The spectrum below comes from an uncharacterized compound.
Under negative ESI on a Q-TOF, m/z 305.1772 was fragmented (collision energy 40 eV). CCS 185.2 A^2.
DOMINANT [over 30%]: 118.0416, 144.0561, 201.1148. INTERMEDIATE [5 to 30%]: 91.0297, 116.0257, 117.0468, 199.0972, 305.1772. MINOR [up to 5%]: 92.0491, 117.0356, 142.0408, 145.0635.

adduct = [M-H]-
formula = C19H22N4
smiles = Cc1ccccc1CN1CCC(Nc2ccc(C#N)cn2)CC1
